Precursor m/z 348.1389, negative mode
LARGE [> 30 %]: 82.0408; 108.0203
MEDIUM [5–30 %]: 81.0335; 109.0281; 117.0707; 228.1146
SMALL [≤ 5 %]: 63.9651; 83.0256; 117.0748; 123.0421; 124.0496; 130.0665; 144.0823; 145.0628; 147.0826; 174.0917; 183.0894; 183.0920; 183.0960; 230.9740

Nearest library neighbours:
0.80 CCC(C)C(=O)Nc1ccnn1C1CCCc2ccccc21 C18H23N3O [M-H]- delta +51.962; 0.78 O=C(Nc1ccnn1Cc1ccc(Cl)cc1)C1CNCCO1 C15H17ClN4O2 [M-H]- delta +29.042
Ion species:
[M-H]-
Molecular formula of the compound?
C17H23N3O3S
Calc. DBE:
8
Annotated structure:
CCS(=O)(=O)CCn1cc(NC(=O)CCc2ccc(C)cc2)cn1
Which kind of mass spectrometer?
Bruker timsTOF Pro 2
Collision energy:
60 eV
Collision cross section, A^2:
190.0
